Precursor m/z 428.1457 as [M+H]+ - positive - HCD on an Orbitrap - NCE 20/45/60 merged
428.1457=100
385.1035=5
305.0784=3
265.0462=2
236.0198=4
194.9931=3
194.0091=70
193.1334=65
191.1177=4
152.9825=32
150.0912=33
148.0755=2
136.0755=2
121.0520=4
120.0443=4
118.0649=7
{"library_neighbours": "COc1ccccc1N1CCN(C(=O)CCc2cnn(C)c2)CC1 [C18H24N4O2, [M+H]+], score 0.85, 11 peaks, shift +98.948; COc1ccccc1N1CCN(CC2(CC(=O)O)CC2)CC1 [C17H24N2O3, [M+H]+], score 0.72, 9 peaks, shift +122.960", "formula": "C22H25N3O2S2", "fragments": "194.0091 C9H8NS2+, 193.1334 C11H17N2O+, 150.0912 C9H12NO+", "smiles": "c1(N2CCN(C(=O)CCc3sc(C)nc3-c3cccs3)CC2)ccccc1OC"}
